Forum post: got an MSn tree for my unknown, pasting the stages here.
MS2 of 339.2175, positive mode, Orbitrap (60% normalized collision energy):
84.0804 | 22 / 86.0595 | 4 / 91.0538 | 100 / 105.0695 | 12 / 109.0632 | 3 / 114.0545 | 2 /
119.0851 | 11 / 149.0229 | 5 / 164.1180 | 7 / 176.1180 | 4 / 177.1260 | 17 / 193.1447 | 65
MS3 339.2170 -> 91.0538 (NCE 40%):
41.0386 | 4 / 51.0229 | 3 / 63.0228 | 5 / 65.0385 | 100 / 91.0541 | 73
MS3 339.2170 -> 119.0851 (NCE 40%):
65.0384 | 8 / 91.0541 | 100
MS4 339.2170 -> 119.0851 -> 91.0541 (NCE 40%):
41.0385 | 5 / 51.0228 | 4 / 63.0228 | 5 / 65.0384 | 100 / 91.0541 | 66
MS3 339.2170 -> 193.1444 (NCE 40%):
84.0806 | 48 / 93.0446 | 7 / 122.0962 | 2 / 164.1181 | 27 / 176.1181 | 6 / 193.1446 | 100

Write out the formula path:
C20H27N4O+ -(C13H20N4O)-> C7H7+
C20H27N4O+ -(C11H16N4O)-> C9H11+ -(C2H4)-> C7H7+
C20H27N4O+ -(C10H10O)-> C10H17N4+
1. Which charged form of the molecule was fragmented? [M+H]+
2. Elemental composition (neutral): C20H26N4O
3. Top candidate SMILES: n1c(N2CCCCC2)ccnc1CNC(=O)C(CC)c1ccccc1
